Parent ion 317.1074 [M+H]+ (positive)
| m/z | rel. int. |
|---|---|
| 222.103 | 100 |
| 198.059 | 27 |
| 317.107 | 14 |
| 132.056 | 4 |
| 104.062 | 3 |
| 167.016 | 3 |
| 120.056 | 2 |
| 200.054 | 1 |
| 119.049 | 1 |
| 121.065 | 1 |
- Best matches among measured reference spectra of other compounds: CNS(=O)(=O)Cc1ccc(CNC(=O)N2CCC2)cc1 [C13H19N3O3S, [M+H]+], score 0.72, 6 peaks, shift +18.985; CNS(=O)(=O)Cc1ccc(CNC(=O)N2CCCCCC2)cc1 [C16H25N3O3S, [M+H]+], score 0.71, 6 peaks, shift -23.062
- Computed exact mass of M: 316.0994
- Formula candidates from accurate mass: C10H19F3N4S2 (-0.6 ppm), C15H16N4O2S (+2.3 ppm), C7H21ClN8S2 (-5.7 ppm), C14H21Cl2F3 (+9.1 ppm); 62 CHNOPSFCl formulas within 10 ppm
- Molecular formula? C15H16N4O2S
- What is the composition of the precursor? C15H17N4O2S+
- Structure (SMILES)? CNS(=O)(=O)Cc1ccc(CNc2ccc(C#N)cn2)cc1
- Instrument: Bruker timsTOF Pro 2
- Energy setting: 20 eV
- Collision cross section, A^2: 170.6
